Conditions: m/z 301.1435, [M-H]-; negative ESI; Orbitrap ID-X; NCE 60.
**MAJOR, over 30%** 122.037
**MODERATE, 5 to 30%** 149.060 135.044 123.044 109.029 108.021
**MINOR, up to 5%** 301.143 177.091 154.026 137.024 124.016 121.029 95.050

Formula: C18H22O4
Np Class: Shikimates and Phenylpropanoids > Lignans
Groups: phenol, benzene ring
Smiles: CC(Cc1ccc(O)c(O)c1)C(C)Cc1ccc(O)c(O)c1
Name: Masoprocol
Reported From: Schisandra chinensis, Larrea tridentata, Larrea divaricata and 1 more
